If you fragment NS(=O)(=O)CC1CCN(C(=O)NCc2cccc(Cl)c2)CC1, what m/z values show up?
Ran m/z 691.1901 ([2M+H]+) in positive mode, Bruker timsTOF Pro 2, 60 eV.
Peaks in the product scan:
picco 98.096 int. 151 "C6H12N+" / picco 124.076 int. 45 "C7H10NO+" / picco 162.055 int. 26 / picco 162.059 int. 105 "C6H12NO2S+" / picco 179.085 int. 999 / picco 205.064 int. 189 "C7H13N2O3S+"
